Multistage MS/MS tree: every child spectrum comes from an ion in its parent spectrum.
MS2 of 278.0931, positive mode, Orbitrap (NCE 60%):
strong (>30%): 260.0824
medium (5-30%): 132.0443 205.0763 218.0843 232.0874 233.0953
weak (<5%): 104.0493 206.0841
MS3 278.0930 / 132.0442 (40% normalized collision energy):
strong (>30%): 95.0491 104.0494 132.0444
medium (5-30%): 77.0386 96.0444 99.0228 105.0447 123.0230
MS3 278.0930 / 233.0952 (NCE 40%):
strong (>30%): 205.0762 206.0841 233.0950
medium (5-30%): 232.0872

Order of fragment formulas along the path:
C16H12N3O2+, minus C8H6N2O gives C8H6NO+
C16H12N3O2+, minus CHO2 gives C15H11N3+
- Ion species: [M+H]+
- Which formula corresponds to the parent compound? C16H11N3O2
- To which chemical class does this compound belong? Indoles and derivatives / Hydroxyindoles
- Enter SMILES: O=Nc1c(-c2c(O)[nH]c3ccccc23)[nH]c2ccccc12
- State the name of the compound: INDIRUBIN-3'-MONOXIME
